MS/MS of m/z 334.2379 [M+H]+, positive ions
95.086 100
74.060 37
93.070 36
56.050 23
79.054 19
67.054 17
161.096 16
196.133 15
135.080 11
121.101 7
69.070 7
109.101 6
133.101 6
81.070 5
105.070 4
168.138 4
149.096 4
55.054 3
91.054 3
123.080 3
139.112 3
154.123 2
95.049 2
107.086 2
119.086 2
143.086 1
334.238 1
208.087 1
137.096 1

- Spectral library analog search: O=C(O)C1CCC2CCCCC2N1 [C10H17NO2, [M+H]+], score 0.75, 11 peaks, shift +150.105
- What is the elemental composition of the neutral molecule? C20H31NO3
- What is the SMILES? Cc1cccc(C)c1OCC(O)CNC1CCCC12CCOCC2
- Instrument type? Orbitrap ID-X
- Which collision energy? NCE 45
